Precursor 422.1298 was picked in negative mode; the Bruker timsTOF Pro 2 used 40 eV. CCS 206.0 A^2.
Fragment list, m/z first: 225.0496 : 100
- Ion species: [M+HCOO]-
- Which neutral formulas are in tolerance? C16H22ClF2N3O3 (-0.5 ppm), C20H19N5OS (+1.5 ppm), C11H28ClN5O3S2 (-1.6 ppm), C13H28FNO6S2 (-6.9 ppm), C15H24ClN3O6 (-10.0 ppm); 101 CHNOPSFCl formulas within 10 ppm
- Empirical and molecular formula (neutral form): C20H19N5OS
- Give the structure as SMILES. C(CNC(=O)c1cn(-c2ccccc2)nc1-c1cccs1)Cn1ccnc1
- Compound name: N-[3-(1H-imidazol-1-yl)propyl]-1-phenyl-3-(thiophen-2-yl)-1H-pyrazole-4-carboxamide
